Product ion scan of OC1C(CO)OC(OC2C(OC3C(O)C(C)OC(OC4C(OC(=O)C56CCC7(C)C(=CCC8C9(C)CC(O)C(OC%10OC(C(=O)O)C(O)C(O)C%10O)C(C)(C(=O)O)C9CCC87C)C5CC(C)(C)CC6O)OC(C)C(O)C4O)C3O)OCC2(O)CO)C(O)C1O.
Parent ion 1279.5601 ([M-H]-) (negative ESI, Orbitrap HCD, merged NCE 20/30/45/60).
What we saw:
```
193.0349 52 C6H9O7-
113.0242 100 C5H5O3-
103.0037 30 C3H3O4-
101.0240 42 C4H5O3-
85.0291 64 C4H5O2-
73.0294 34 C3H5O2-
72.9928 49 C2HO3-
71.0136 39 C3H3O2-
```
